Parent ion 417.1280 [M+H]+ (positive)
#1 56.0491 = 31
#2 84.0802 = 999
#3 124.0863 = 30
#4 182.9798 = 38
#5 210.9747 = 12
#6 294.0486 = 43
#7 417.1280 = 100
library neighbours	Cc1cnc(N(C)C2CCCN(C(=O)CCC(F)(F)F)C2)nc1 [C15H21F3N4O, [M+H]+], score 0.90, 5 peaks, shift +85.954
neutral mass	416.1212
formula	C20H25BrN4O
groups	amide, benzene ring, piperidine, pyrimidine, aryl bromide
smiles	Cc1cnc(N(C)C2CCCN(C(=O)CCc3ccccc3Br)C2)nc1
instrument	Orbitrap ID-X
collision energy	NCE 45%
